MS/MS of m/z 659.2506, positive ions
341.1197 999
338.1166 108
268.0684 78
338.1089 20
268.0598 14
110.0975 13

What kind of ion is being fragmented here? [2M+Na]+. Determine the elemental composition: C13H17F3N4O2. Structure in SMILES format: CNC(=O)CC1(O)CCCN(c2ccc(C(F)(F)F)nn2)C1. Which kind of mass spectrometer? Bruker timsTOF Pro 2. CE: 60 eV. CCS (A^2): 227.5.
